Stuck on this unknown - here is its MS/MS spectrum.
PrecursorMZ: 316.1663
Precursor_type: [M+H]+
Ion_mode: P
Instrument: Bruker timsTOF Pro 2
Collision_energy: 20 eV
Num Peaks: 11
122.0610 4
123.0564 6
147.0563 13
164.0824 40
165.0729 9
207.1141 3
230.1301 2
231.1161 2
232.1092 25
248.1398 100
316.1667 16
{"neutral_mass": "315.1583", "fragments": "248.1398 C13H18N3O2+; 232.1092 C12H14N3O2+; 164.0824 C8H10N3O+; 147.0563 C8H7N2O+; 123.0564 C6H7N2O+; 122.0610 C7H8NO+", "formula": "C17H21N3O3", "rdbe": "9", "smiles": "C1CC1c1nc(COc2ccc(NC(=O)CCCC)cc2)no1", "name": "N-{4-[(5-cyclopropyl-1,2,4-oxadiazol-3-yl)methoxy]phenyl}pentanamide"}
